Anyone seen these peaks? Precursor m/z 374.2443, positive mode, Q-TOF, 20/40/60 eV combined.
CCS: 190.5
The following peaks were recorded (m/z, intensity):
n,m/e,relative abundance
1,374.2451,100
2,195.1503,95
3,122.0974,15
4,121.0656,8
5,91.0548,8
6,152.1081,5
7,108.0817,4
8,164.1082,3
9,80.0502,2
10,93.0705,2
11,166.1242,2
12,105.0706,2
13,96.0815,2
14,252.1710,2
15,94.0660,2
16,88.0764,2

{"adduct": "[M+H]+", "formula": "C21H31N3O3", "smiles": "COc1ccccc1CN(C)C(=O)CN1CC2(CCNCC2)C2COCC21"}
